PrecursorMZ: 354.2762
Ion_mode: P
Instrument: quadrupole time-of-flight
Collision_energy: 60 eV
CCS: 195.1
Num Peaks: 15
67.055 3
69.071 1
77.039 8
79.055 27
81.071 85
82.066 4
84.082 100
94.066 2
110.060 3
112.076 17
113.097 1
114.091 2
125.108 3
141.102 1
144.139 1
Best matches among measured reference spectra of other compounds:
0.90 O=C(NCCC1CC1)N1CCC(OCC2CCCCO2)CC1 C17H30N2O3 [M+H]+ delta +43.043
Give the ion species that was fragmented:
[M+H]+
Which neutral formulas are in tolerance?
C19H35N3O3 (+3.1 ppm), C17H37F2N3S (+3.7 ppm), C24H35NO (-8.3 ppm), C16H37ClFN5 (-9.1 ppm), C17H34F3N3O (+10.0 ppm); 14 CHNOPSFCl formulas within 10 ppm
Which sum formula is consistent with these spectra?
C19H35N3O3
Precursor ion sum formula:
C19H36N3O3+
Diagnostic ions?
84.082 = tetrahydropyridinium (piperidine type)
Structure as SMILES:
COC1CCC(N(C)C(=O)C2CCCN(C(=O)NCC(C)C)C2)CC1
